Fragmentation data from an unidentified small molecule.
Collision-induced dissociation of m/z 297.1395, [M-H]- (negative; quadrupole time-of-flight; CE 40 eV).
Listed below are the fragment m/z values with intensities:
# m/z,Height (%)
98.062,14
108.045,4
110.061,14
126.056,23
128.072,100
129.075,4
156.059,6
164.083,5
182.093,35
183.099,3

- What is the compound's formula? C13H22N4O2S
- Write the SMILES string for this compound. CC(C)(C)c1nsc(NCC2(C(N)=O)CCOCC2)n1
